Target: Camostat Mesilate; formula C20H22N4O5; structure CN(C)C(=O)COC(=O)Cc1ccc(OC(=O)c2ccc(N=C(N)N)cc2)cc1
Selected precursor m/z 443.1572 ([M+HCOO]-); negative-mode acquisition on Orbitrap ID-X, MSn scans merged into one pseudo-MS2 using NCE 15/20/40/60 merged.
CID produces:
strong (>30%): 397.1501 [C20H21N4O5-]
medium (5-30%): 294.0872 [C16H12N3O3-] 236.0921 [C12H14NO4-] 106.0420 355.1284 86.0607 [C4H8NO-] 133.0293 [C8H5O2-] 44.9977 [CHO2-] 175.0510
weak (<5%): 123.0449 [C7H7O2-] 102.0557 [C4H8NO2-] 107.0497 [C7H7O-]
